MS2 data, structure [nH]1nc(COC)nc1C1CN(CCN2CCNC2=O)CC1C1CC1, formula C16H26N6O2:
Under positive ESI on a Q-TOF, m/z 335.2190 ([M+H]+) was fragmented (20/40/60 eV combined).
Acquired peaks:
intense [above 30% of base peak]: 113.071 [C5H9N2O+], 335.219 [C16H27N6O2+] | moderate [5-30%]: 70.065 [C4H8N+], 71.060 [C3H7N2+], 249.172 [C13H21N4O+] | faint [below 5%]: 223.156 [C11H19N4O+]
CCS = 183.9
